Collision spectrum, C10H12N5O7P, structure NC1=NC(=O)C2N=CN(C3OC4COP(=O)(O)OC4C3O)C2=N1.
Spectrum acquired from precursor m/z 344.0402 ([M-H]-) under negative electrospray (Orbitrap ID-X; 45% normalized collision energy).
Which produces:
• (78.9584,37) = O3P-
• (96.9690,6) = H2O4P-
• (133.0148,18)
• (150.0413,100)
• (344.0391,5) = C10H11N5O7P-
